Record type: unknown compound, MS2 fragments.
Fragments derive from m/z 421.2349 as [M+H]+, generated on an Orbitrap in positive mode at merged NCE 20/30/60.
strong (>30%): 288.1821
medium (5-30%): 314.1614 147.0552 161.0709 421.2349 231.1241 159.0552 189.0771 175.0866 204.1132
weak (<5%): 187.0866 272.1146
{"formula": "C23H28N6O2", "smiles": "CC(C)c1noc(-c2cccnc2N2CCCN(C(=O)NCc3ccccc3)CC2)n1", "name": "N-BENZYL-4-{3-[3-(PROPAN-2-YL)-1,2,4-OXADIAZOL-5-YL]PYRIDIN-2-YL}-1,4-DIAZEPANE-1-CARBOXAMIDE"}
